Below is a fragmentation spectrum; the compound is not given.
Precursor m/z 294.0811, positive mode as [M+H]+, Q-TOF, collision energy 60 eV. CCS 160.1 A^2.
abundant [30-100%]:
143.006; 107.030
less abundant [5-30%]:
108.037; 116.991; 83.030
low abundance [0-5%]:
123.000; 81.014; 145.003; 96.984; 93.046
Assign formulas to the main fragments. 143.006 C7H5ClF+, 108.037 C7H5F+, 107.030 C7H4F+
Give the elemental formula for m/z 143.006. C7H5ClF+
Loss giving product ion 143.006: C7H9N3O
What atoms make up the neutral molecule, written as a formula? C14H13ClFN3O
double_bond_equivalents: 9
Detected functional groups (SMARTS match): amide; benzene ring; aryl fluoride; aryl chloride
Q: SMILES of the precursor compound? Cc1cnc(C(=O)N(C)Cc2c(F)cccc2Cl)cn1
